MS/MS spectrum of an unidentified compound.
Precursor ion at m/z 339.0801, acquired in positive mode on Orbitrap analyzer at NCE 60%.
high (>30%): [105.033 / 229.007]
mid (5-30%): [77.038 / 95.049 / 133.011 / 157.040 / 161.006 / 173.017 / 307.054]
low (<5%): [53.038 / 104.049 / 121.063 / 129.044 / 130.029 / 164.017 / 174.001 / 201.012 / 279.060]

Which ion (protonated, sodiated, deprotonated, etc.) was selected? [M+H]+
What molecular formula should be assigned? C18H14N2O3S
Structural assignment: COC(=O)Nc1nc(-c2ccccc2)c(C(=O)c2ccccc2)s1
